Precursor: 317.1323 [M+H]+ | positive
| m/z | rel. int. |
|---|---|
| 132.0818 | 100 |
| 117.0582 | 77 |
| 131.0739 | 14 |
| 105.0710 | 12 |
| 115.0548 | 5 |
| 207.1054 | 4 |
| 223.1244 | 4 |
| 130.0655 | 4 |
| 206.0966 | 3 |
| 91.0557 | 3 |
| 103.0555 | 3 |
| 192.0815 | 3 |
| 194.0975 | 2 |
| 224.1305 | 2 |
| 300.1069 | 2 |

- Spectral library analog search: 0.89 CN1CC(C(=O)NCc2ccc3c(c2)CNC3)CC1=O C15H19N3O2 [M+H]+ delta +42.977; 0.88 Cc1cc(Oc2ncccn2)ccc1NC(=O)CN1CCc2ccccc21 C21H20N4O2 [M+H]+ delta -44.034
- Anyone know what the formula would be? C17H20N2O2S
- The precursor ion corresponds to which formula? C17H21N2O2S+
- Assign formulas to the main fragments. 132.0818 C9H10N+, 131.0739 C9H9N+, 117.0582 C8H7N+
- Tentative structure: CCS(=O)(=O)c1ccccc1NCc1ccc2c(c1)CNC2
- Instrument: Bruker timsTOF Pro 2
- Collision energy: 40 eV
- Collision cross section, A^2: 165.7
